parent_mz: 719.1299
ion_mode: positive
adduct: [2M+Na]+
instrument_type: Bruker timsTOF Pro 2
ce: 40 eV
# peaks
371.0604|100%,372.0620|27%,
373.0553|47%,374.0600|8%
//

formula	C17H17ClN2O2S
